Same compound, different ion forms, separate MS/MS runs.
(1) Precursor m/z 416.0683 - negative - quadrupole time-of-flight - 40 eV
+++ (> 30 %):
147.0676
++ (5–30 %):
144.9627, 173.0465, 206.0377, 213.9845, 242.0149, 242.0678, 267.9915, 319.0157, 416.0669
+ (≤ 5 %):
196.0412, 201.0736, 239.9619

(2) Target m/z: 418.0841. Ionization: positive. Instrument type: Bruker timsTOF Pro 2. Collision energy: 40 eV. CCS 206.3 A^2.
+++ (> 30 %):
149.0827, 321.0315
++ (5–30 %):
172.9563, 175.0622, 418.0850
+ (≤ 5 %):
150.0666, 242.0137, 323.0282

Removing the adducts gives 417.0756 from 416.0683 as [M-H]-; 417.0768 from 418.0841 as [M+H]+.
FORMULA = C19H17Cl2N5O2
FRAGMENTS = from the [M+H]+ precursor, 242.0137 C11H10Cl2NO+, 175.0622 C8H7N4O+, 172.9563 C7H3Cl2O+, 149.0827 C7H9N4+
SMILES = Cc1nc2ccc(NC(=O)C3CCCN3C(=O)c3ccc(Cl)c(Cl)c3)cn2n1
